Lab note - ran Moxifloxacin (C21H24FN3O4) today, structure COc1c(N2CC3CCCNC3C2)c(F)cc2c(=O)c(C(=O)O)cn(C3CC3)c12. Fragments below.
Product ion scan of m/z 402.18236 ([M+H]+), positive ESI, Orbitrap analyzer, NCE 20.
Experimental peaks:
strong (>30%): 402.18256
medium (5-30%): 261.10329 358.19265
weak (<5%): 110.09642 305.09362
